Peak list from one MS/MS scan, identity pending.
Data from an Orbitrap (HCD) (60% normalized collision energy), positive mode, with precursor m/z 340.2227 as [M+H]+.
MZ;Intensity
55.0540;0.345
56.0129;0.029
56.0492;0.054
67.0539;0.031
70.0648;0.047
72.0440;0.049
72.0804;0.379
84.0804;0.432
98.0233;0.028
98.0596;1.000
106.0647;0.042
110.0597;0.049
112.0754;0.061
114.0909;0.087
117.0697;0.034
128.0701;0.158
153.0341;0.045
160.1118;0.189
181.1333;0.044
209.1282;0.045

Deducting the [M+H]+ adduct from the precursor gives 340.2227 - 1.0073 = 339.2154 Da.
Exam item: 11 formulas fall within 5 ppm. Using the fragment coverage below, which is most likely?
C17H29N3O4 -1.1 ppm, 99%
C11H30N7O3P +1.9 ppm, 85%
C10H29N9O2S -3.2 ppm, 86%
C10H26FN9O3 +3.4 ppm, 92%
Most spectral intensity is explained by C17H29N3O4; it sits at -1.1 ppm with RDBE 5.
Proposed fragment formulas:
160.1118 C11H14N+, loss of C6H16N2O4
128.0701 C6H10NO2+, loss of C11H20N2O2
114.0909 C6H12NO+, loss of C11H18N2O3
112.0754 C6H10NO+, loss of C11H20N2O3
98.0596 C5H8NO+, loss of C12H22N2O3
84.0804 C5H10N+, loss of C12H20N2O4; tetrahydropyridinium (piperidine type)
72.0804 C4H10N+, loss of C13H20N2O4
56.0492 C3H6N+, loss of C14H24N2O4
55.0540 C4H7+, loss of C13H23N3O4
Fragmentation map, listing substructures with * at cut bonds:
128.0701 *N(CCC(=O)O)C(C)C
98.0596 *C(=O)N1CCCC1
72.0804 *N1CCCC1
56.0492 *N(*)C(C)C
The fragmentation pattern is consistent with CC(C)N(CCC(=O)O)C(=O)C1CCCN(C(=O)N2CCCC2)C1, formula C17H29N3O4.
